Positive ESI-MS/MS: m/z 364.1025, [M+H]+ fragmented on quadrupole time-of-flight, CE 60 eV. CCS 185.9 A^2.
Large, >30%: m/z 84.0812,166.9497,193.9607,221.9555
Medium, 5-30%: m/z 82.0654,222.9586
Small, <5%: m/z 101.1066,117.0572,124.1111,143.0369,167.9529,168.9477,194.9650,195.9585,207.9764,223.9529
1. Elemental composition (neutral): C17H22BrN3O
2. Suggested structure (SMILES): CC1CN(C(C)C)CC1NC(=O)c1cc2ccc(Br)cc2[nH]1
